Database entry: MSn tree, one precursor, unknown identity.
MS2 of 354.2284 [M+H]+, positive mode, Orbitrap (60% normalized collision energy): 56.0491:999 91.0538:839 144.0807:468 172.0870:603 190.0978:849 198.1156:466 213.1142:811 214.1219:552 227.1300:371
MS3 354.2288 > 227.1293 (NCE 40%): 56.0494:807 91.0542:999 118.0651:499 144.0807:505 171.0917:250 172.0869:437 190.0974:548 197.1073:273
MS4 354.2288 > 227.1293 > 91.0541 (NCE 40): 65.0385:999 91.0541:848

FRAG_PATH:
C20H28N5O+ -(C7H13NO)-> C13H15N4+ -(C6H8N4)-> C7H7+
1. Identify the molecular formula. C20H27N5O
2. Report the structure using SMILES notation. CC1CCCCN1C(=O)CN1CCn2c(Cc3ccccc3)nnc2C1
